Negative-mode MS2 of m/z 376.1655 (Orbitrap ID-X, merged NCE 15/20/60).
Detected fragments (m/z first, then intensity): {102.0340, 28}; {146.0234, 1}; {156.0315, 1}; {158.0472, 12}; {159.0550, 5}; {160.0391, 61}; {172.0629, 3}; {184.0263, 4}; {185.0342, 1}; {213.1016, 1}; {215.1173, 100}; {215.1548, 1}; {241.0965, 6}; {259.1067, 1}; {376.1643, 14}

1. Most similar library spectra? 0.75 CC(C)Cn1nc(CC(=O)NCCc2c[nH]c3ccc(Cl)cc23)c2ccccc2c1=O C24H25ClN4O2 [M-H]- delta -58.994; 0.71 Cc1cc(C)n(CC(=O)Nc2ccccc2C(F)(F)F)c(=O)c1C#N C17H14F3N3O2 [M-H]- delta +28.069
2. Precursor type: [M-H]-
3. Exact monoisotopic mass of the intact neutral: 377.1739
4. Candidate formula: C22H23N3O3
5. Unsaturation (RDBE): 13
6. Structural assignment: CC(C)Cn1nc(CC(=O)NCC(=O)c2ccccc2)c2ccccc2c1=O
7. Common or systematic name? EiM08-38448
